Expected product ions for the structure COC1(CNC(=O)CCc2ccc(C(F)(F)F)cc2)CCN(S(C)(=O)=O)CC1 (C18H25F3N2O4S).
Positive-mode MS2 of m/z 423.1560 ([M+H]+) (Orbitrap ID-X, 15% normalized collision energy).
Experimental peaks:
mz_array: [391.1299,191.0849,174.0584,284.1260,292.1385]
intensity_array: [100,32,17,5,3]
ann: ["C17H22F3N2O3S+","C7H15N2O2S+","C7H12NO2S+","C15H17F3NO+",null]
